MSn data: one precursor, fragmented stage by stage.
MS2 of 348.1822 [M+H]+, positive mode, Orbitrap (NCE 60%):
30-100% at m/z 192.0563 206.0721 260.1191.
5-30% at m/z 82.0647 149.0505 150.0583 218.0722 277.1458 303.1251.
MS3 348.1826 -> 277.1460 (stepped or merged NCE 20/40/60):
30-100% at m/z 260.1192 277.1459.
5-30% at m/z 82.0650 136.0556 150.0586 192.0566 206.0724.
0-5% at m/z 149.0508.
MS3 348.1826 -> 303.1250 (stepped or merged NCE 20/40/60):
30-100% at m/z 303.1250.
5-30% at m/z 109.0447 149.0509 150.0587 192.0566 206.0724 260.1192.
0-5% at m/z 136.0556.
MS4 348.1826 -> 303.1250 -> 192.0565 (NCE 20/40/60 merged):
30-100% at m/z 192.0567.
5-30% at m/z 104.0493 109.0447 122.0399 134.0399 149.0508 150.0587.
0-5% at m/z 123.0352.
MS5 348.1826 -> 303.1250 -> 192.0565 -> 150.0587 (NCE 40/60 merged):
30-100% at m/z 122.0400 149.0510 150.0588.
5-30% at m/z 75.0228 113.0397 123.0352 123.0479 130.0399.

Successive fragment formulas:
C17H23FN5O2+ -(C3H5NO)-> C14H18FN4O+
C17H23FN5O2+ -(C2H7N)-> C15H16FN4O2+ -(C6H9NO)-> C9H7FN3O+ -(CNO)-> C8H7FN2+
Formula: C17H22FN5O2
Smiles: C1CN(C(=O)NCC)CCC1Cc1n[nH]c(=O)n1-c1ccccc1F
